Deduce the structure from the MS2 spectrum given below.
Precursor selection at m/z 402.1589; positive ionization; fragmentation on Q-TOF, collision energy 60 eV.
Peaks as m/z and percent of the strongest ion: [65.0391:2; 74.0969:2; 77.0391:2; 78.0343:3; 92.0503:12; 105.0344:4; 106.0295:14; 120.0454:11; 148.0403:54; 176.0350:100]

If [M+H]+ is correct, the neutral compound is 402.1589 - 1.0073 = 401.1516 Da.
Filtering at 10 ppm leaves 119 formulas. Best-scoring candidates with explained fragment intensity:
C19H23N5O3S -1.3 ppm, 100%
C16H21F2N5O5 +1.4 ppm, 100%
C13H22F3N5O6 -1.5 ppm, 100%
C18H27NO7S +2.0 ppm, 100%
C21H24ClN3O3 +2.5 ppm, 100%
Same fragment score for C21H24ClN3O3 and C19H23N5O3S; reported formula C21H24ClN3O3 (error +2.5 ppm, RDBE 11).
Interpretation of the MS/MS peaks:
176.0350 C9H6NO3+, loss of C12H19ClN2
148.0403 C8H6NO2+, loss of C13H19ClN2O
120.0454 C7H6NO+, loss of C14H19ClN2O2
106.0295 C6H4NO+, loss of C15H21ClN2O2
92.0503 C6H6N+, loss of C15H19ClN2O3
Name: N-[2-(2-chlorophenyl)-2-(diethylamino)ethyl]-3-oxo-3,4-dihydro-2H-1,4-benzoxazine-7-carboxamide; Formula: C21H24ClN3O3; SMILES: CCN(CC)C(CNC(=O)c1ccc2c(c1)OCC(=O)N2)c1ccccc1Cl
Stereochemistry: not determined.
